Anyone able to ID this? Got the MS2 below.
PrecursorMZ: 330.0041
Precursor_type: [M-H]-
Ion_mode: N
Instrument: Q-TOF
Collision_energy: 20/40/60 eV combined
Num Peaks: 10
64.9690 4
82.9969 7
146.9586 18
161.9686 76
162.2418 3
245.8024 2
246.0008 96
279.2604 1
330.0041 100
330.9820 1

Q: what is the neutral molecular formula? C13H14ClNO3S2
Annotated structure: c1cc(Cl)cc(OCC)c1CNS(=O)(=O)c1ccsc1
